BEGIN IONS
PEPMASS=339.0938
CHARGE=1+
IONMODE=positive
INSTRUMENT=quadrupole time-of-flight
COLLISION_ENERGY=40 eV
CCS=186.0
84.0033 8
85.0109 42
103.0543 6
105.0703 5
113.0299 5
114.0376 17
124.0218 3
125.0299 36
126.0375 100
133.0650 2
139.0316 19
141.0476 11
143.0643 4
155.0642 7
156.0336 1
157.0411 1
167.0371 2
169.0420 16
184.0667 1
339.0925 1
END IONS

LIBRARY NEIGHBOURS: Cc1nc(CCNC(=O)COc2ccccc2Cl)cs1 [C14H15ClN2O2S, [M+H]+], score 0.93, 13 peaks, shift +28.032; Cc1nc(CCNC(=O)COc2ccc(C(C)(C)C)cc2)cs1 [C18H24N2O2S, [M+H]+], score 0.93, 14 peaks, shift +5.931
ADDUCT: [M+H]+
CANDIDATE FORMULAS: C10H18ClF3N2O5 (+2.6 ppm), C16H19ClN2O2S (+2.8 ppm), C18H17ClF2O2 (-5.9 ppm), C21H19ClS (-9.1 ppm); 101 CHNOPSFCl formulas within 10 ppm
FORMULA: C16H19ClN2O2S
PRECURSOR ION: C16H20ClN2O2S+
SMILES: Cc1nc(CCNC(=O)COc2cc(C)c(Cl)c(C)c2)cs1
